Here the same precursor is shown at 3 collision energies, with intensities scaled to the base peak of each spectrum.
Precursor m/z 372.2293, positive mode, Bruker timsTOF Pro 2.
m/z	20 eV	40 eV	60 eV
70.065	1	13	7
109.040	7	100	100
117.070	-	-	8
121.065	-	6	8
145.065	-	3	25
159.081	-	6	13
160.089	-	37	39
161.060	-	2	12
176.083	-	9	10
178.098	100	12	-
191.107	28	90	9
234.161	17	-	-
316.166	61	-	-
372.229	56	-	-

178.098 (C9H12N3O+) is most intense at low collision energy but is overtaken by 109.040 (C5H5N2O+) at high collision energy.
1. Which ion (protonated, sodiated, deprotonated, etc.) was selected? [M+H]+
2. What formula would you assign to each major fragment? 316.166 C17H22N3O3+, 234.161 C13H20N3O+, 191.107 C12H15O2+, 178.098 C9H12N3O+, 161.060 C10H9O2+, 160.089 C9H10N3+, 159.081 C11H11O+, 145.065 C10H9O+
3. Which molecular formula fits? C21H29N3O3
4. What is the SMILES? C(C)(C)(C)n1nc(C(=O)N2CCCC2c2ccc(OC)c(OC)c2)cc1C
